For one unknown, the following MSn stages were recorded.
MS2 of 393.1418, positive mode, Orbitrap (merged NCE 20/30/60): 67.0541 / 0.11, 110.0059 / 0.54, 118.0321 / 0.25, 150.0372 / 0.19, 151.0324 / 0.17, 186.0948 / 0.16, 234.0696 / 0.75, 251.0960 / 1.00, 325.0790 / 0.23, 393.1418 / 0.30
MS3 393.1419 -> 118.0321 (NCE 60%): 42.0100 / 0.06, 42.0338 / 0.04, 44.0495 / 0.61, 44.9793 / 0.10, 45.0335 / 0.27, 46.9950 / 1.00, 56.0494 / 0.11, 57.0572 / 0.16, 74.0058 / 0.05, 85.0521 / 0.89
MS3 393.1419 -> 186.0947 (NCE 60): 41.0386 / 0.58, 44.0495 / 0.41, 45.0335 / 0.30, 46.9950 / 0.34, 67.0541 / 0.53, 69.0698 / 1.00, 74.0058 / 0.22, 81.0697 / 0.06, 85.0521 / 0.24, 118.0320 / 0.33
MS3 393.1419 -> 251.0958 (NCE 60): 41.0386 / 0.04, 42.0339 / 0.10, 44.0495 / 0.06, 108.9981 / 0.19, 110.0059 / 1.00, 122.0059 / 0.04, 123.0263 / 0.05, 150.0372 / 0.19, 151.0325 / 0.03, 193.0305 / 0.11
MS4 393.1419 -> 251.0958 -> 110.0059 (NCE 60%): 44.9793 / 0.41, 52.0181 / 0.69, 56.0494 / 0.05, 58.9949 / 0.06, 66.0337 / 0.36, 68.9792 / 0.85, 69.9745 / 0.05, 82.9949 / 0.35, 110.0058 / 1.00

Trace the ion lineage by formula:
C18H25N4O2S2+ -(C14H17N3OS)-> C4H8NOS+
C18H25N4O2S2+ -(C9H9N3OS)-> C9H16NOS+
C18H25N4O2S2+ -(C7H10OS)-> C11H15N4OS+ -(C6H11N3O)-> C5H4NS+
- What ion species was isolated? [M+H]+
- Neutral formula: C18H24N4O2S2
- Give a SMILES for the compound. O=C(CSC1CCCC1)NCCn1nc(-c2cccs2)n(C2CC2)c1=O
